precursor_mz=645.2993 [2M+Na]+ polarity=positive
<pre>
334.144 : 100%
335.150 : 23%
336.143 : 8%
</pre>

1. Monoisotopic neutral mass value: 311.1555
2. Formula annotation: C16H25NO3S
3. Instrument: Bruker timsTOF Pro 2
4. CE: 60 eV
5. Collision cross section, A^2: 262.9
